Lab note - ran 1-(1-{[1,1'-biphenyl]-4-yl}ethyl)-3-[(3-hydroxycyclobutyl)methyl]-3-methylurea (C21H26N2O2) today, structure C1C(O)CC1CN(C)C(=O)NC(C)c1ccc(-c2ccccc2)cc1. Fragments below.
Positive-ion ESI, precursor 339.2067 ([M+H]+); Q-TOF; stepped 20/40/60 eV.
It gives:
mz        Height
-------------------
98.0970   88
116.1074  368
165.0705  401
166.0782  490
178.0783  67
179.0862  180
181.1019  999
339.2075  104
CCS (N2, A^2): 187.8
